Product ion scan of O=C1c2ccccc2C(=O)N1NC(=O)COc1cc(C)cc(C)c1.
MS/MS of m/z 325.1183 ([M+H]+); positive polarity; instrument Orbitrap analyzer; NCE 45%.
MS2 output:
strong (>30%): 130.0284 [C8H4NO+] 135.0800 [C9H11O+] 175.0500 [C9H7N2O2+] 207.0387 325.1177 [C18H17N2O4+]
medium (5-30%): 91.0538 [C7H7+] 105.0695 [C8H9+] 107.0853 [C8H11+] 123.0800 [C8H11O+] 131.0852 133.0755 [C8H9N2+] 148.0388 [C8H6NO2+] 247.0868 [C16H11N2O+]
